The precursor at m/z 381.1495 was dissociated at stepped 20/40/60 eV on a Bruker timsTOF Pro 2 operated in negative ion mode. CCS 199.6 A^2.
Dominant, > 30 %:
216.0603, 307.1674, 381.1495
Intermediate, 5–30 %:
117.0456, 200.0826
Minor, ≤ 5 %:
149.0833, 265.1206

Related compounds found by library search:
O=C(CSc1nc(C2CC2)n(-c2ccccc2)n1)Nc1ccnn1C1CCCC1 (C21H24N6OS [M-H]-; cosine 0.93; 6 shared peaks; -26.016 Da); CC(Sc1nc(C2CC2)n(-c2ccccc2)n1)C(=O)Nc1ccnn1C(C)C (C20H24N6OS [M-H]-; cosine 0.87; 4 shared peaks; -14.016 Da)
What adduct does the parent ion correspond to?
[M-H]-
Predicted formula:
C19H22N6OS
Q: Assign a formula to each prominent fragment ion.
216.0603 C11H10N3S-
Common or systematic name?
2-[(5-cyclopropyl-1-phenyl-1H-1,2,4-triazol-3-yl)sulfanyl]-N-[1-(propan-2-yl)-1H-pyrazol-5-yl]acetamide
Structure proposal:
c1(-n2nc(SCC(=O)Nc3ccnn3C(C)C)nc2C2CC2)ccccc1
